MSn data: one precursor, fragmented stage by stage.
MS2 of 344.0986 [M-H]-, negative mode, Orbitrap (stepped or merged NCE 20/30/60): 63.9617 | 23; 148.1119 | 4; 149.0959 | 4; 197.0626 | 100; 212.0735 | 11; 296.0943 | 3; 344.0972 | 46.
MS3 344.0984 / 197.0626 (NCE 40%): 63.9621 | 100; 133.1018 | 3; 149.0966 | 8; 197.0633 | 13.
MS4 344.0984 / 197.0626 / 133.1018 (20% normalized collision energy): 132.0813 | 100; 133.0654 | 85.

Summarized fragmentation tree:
C15H22NO4S2-, minus C5H9NO2S gives C10H13O2S-, minus O2S gives C10H13-
Q: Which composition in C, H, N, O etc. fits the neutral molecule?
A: C15H23NO4S2
Q: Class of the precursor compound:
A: Amino acids, peptides, and analogues
Q: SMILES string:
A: CSCCC(NS(=O)(=O)c1ccc(C(C)(C)C)cc1)C(=O)O
